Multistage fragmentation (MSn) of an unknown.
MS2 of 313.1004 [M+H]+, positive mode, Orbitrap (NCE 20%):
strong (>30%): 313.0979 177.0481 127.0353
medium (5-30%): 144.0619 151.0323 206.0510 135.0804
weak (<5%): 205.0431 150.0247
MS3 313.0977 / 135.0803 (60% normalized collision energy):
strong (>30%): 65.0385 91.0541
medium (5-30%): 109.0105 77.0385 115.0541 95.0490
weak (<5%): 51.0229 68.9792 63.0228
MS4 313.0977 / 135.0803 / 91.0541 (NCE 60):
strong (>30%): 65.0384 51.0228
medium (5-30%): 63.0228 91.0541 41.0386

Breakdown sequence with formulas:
C17H17N2O2S+, minus C8H6N2OS gives C9H11O+, minus C2H4O gives C7H7+
Question: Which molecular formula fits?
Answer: C17H16N2O2S
Question: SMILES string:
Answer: Cc1ccccc1OC(C)C(=O)Nc1nc2ccccc2s1
